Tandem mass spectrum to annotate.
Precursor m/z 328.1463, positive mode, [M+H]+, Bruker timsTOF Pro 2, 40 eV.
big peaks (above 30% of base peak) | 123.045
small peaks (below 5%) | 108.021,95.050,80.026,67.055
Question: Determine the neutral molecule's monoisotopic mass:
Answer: 327.1383
Question: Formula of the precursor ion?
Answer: C18H19FN3O2+
Question: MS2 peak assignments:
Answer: 123.045 C7H7O2+
Question: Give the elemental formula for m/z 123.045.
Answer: C7H7O2+
Question: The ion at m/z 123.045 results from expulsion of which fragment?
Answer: C11H12FN3
Question: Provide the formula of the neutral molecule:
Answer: C18H18FN3O2
Question: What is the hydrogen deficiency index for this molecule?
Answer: 11
Question: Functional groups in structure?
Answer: amide, aniline nitrogen, nitrile, benzene ring, piperazine, furan, aryl fluoride
Question: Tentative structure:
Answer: CCc1occc1C(=O)N1CCN(c2cccc(F)c2C#N)CC1
